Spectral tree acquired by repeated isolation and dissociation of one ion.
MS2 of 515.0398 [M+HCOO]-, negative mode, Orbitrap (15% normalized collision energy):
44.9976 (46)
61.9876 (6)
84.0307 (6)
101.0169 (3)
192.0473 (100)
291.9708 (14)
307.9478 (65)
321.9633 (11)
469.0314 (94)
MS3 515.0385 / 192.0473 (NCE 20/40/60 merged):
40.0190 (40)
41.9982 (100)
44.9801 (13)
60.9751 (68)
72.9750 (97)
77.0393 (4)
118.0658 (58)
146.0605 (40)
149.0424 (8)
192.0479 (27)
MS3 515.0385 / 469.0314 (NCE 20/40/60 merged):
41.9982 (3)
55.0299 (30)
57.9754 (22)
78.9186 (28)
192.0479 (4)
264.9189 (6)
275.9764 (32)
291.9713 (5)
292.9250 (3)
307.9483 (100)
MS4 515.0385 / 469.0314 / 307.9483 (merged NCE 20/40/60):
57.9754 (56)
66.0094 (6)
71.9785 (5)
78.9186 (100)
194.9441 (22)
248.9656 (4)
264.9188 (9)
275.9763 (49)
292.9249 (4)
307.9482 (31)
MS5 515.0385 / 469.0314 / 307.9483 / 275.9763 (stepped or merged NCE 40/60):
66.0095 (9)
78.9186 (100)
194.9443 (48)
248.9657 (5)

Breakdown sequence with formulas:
C22H20BrN4O4S-, minus CH2O2 gives C21H18BrN4O2S-, minus C10H11NO gives C11H7BrN3OS-, minus S gives C11H7BrN3O-
1. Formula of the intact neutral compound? C21H19BrN4O2S
2. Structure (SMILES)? c1ccccc1C(C)NC(=O)CSc1nnc(-c2cc3cc(Br)ccc3o2)n1C
